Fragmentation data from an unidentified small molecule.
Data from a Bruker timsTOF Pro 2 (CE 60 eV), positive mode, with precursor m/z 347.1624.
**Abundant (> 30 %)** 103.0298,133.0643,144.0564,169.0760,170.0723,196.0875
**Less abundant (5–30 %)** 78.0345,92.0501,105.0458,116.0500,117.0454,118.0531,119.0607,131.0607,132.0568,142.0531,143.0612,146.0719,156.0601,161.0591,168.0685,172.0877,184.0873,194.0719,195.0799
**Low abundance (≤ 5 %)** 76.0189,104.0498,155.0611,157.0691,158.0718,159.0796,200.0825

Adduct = [M+H]+
Formula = C19H18N6O
Smiles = COC1CC(c2nc(-c3cccnc3)c[nH]2)N(c2ncccc2C#N)C1
